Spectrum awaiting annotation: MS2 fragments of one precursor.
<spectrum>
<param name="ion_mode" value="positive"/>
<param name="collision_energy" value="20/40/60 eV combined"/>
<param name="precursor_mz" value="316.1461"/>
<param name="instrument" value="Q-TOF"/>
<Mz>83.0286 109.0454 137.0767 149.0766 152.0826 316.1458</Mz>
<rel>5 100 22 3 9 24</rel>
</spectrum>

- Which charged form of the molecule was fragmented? [M+H]+
- Best-fit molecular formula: C17H18FN3O2
- Suggested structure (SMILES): CCCc1nc(-c2noc(C(C)Cc3cccc(F)c3)n2)co1
- Give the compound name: 5-[1-(3-fluorophenyl)propan-2-yl]-3-(2-propyl-1,3-oxazol-4-yl)-1,2,4-oxadiazole
